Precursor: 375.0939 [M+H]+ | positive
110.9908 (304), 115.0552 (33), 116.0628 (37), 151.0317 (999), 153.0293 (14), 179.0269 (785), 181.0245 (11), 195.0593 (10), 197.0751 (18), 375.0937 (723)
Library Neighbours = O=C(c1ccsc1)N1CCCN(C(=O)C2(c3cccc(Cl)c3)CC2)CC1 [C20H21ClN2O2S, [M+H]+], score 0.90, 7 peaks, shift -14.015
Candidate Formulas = C17H13ClF2N6 (+2.1 ppm), C19H19ClN2O2S (+2.8 ppm), C16H23Cl2F3S (+4.4 ppm), C9H14F4N8O2S (-8.1 ppm); 156 CHNOPSFCl formulas within 10 ppm
Formula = C19H19ClN2O2S
Fragments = 179.0269 C8H7N2OS+, 151.0317 C7H7N2S+, 116.0628 C9H8+, 115.0552 C9H7+, 110.9908 C5H3OS+
Name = 1-[1-(3-chlorophenyl)cyclopropanecarbonyl]-4-(thiophene-3-carbonyl)piperazine
Smiles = O=C(c1ccsc1)N1CCN(C(=O)C2(c3cccc(Cl)c3)CC2)CC1
Instrument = Bruker timsTOF Pro 2
Collision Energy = 20 eV
Ccs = 182.2
